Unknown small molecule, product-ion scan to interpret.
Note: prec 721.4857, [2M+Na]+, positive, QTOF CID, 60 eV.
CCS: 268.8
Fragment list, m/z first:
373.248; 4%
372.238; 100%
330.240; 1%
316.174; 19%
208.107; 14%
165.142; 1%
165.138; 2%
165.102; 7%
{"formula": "C18H31N5O2", "smiles": "CNC(=O)C1CCCN(C(=O)NC(C)c2cn(C(C)(C)C)nc2C)C1"}
